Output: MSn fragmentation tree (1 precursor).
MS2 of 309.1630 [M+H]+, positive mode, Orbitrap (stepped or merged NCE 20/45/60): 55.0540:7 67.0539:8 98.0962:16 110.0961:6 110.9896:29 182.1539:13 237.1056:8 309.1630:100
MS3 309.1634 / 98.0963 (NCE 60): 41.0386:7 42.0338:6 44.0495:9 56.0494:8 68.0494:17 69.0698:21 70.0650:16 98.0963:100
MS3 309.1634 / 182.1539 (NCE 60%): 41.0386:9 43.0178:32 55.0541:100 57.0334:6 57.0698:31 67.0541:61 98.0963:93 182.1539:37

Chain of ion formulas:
C16H25N2O2S+, minus C10H13NO2S gives C6H12N+
C16H25N2O2S+, minus C5H5NOS gives C11H20NO+
Q: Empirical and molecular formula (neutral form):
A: C16H24N2O2S
Q: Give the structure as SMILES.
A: O=C(NCC1CCN(C2CCOCC2)CC1)c1cccs1
